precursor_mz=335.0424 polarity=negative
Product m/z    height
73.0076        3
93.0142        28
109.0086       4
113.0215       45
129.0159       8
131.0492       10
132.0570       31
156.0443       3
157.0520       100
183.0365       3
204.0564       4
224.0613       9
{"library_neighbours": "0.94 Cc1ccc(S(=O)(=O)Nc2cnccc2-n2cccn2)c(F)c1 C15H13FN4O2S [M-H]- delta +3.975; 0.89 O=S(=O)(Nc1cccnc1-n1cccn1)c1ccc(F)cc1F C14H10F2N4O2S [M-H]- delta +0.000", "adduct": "[M-H]-", "candidate_formulas": "C14H10F2N4O2S (+1.3 ppm), C9H14F2O11 (-2.2 ppm), C8H12F4N4O4S (-5.5 ppm), C16H13FO5S (+8.6 ppm), C17H12F3O2P (-9.0 ppm); 113 CHNOPSFCl formulas within 10 ppm", "formula": "C14H10F2N4O2S", "name": "2,3-difluoro-N-[4-(1H-pyrazol-1-yl)pyridin-3-yl]benzene-1-sulfonamide", "smiles": "O=S(=O)(Nc1cnccc1-n1cccn1)c1cccc(F)c1F", "instrument": "Bruker timsTOF Pro 2", "collision_energy": "60 eV", "ccs": "165.6"}
